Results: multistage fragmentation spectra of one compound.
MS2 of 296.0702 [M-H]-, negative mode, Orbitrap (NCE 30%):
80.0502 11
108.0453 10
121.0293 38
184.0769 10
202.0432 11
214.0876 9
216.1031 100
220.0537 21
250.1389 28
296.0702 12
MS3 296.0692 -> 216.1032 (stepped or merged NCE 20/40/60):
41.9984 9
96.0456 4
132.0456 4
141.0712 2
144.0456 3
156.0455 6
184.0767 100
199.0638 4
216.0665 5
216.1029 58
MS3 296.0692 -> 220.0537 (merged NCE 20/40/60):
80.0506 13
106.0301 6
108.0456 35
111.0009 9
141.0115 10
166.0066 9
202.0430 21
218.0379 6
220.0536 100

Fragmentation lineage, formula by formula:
C14H15ClNO4- -(CHClO2)-> C13H14NO2-
C14H15ClNO4- -(C2H4O3)-> C12H11ClNO-
Molecular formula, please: C14H16ClNO4. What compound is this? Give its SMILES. COC1CCN(C(=O)c2ccc(C(=O)O)cc2Cl)CC1.
